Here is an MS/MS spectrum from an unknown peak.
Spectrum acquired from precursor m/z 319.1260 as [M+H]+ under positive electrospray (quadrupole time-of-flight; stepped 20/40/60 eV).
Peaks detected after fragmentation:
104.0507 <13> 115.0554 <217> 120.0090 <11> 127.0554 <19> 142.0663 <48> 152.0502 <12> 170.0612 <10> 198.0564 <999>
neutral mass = 318.1180
precursor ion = C17H17F2N2O2+
fragments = 198.0564 C12H8NO2+; 115.0554 C6H8FO+
formula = C17H16F2N2O2
rdbe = 10
groups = amide; benzene ring; pyridine
smiles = O=C(c1ccc(-c2ccccc2)[nH]c1=O)N(CC(F)F)C1CC1
